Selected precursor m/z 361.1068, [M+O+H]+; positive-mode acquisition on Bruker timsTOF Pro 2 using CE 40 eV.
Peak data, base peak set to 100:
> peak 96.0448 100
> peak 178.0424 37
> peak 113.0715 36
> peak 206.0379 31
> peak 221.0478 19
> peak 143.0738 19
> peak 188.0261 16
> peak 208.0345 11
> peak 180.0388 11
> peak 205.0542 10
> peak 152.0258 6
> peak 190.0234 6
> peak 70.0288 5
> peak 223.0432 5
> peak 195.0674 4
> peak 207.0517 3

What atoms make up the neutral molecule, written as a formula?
C17H17ClN4O2
Assigned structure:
CC(NC(=O)N1CCn2c(cc3c(Cl)cccc32)C1)c1ccon1
